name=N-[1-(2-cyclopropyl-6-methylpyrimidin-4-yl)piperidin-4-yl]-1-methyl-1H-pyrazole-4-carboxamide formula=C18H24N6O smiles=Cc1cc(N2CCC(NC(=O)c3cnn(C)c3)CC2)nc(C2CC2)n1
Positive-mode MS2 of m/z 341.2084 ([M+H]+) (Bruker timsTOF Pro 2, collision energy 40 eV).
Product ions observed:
mz,intensity
109.0403,100
162.1031,39
216.1501,20
341.2091,14
188.1186,5
150.1032,4
133.0766,3
